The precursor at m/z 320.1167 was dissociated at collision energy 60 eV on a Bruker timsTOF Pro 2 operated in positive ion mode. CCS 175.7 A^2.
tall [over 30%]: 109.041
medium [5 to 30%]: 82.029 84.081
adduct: [M+H]+
candidate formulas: C8H20Cl2FN7O (+1.2 ppm), C16H18ClN3O2 (+2.1 ppm), C9H23ClFN5S2 (+8.4 ppm); 55 CHNOPSFCl formulas within 10 ppm
formula: C16H18ClN3O2
smiles: Cc1[nH]ncc1C(=O)N1CCC(Oc2ccccc2Cl)CC1
name: 4-(2-chlorophenoxy)-1-(5-methyl-1H-pyrazole-4-carbonyl)piperidine
